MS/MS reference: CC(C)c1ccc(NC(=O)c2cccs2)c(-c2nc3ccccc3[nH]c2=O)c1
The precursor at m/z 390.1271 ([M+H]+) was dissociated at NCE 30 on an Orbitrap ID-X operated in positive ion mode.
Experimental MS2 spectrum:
big peaks: m/z 110.9897
mid-size peaks: m/z 262.1341,306.1241,372.1165
small peaks: m/z 390.1276
